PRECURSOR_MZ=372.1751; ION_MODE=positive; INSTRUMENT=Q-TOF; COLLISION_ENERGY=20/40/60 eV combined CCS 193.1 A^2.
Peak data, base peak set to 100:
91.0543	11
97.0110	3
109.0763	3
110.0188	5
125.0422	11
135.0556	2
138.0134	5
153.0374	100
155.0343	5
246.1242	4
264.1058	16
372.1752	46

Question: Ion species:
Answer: [M+H]+
Question: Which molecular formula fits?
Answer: C20H25N3O2S
Question: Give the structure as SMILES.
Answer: Cc1ccc(NC(=O)C2CCCN(C(=O)c3ccc(C(C)C)s3)C2)nc1
